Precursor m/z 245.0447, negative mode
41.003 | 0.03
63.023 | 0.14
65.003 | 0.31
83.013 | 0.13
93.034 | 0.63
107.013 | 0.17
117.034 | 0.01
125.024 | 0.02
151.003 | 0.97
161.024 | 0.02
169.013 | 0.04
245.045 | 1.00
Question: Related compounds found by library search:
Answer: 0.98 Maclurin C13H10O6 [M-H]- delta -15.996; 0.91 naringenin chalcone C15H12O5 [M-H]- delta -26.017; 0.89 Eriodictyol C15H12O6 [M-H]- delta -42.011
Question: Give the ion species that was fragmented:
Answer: [M-H]-
Question: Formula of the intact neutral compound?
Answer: C13H10O5
Question: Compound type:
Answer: Benzenoids / Benzene and substituted derivatives
Question: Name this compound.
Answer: iriflophenone
Question: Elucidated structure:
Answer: c1c(O)cc(O)c(C(=O)c2ccc(O)cc2)c1O
Question: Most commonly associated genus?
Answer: Iris
Question: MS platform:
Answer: Orbitrap ID-X
Question: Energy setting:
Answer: merged NCE 20/30/60
